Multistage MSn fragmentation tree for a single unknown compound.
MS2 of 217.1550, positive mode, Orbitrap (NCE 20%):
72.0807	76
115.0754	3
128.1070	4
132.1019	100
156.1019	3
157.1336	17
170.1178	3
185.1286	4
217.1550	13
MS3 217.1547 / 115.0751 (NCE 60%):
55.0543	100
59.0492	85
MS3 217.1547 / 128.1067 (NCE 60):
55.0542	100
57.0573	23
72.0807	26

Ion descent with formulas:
C10H21N2O3+, minus C4H10N2O gives C6H11O2+
C10H21N2O3+, minus C3H7NO2 gives C7H14NO+
Selected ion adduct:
[M+H]+
Molecular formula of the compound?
C10H20N2O3
Molecular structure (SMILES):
COC(=O)C(NC(=O)C(C)CN)C(C)C
